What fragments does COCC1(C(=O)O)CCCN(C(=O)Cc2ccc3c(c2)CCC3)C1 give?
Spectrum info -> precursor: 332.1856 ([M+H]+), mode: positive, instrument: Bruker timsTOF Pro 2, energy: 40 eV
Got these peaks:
91.055 73 C7H7+
96.081 470 C6H10N+
116.063 39 C9H8+
124.076 530 C7H10NO+
127.076 41 C7H11O2+
128.108 219 C7H14NO+
129.071 26 C10H9+
131.086 999 C10H11+
156.103 205 C8H14NO2+
174.114 216 C8H16NO3+
